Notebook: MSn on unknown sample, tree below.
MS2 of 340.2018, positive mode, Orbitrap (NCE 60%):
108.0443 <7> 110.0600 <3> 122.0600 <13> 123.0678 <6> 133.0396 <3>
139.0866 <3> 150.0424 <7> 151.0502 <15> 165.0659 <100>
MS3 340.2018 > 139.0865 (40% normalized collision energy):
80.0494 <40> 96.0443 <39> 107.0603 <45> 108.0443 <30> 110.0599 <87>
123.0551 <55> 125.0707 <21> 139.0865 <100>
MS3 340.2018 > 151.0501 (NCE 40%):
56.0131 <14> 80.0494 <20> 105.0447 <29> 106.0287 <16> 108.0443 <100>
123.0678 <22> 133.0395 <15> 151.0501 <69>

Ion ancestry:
C20H26N3O2+ -(C13H15NO)-> C7H11N2O+
C20H26N3O2+ -(C13H19N)-> C7H7N2O2+
By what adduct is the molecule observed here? [M+H]+. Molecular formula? C20H25N3O2. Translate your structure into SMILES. COc1ccc(CNC(=O)NC2CCC(c3ccccc3)CC2)cn1.
